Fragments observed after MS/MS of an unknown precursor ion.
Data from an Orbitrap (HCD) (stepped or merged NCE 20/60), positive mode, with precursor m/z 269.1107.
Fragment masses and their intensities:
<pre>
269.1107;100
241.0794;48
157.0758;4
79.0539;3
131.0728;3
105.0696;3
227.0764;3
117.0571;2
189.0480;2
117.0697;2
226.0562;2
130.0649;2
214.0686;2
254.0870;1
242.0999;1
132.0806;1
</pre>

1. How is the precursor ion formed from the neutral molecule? [M+H]+
2. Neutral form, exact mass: 268.1034
3. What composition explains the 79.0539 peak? C6H7+
4. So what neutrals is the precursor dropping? C2H4 (ethylene) to 241.0794
5. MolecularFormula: C16H16N2S
6. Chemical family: Imidazoles
7. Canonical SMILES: Cc1ccc(-c2cn3c4c(sc3n2)CCCC4)cc1
8. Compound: Pifithrin-Beta
